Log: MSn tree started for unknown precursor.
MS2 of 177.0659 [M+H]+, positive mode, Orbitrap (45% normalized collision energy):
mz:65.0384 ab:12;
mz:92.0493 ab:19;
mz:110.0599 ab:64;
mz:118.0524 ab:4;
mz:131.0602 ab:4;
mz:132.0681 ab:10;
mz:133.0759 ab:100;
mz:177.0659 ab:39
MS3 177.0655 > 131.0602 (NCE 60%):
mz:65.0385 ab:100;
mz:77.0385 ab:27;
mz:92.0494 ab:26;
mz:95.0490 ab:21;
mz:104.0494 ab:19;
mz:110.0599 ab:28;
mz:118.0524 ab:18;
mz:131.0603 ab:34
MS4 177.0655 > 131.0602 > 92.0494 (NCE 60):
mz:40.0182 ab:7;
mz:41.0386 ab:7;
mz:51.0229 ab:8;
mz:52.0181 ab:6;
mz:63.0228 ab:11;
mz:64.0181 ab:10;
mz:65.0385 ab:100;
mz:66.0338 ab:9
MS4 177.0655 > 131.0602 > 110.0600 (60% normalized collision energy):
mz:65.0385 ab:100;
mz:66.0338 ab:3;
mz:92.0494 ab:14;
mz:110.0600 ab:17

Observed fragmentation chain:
C9H9N2O2+ -(CH2O2)-> C8H7N2+ -(C2HN)-> C6H6N+
What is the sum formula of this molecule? C9H8N2O2. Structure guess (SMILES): Cc1ccn2c(C(=O)O)cnc2c1.
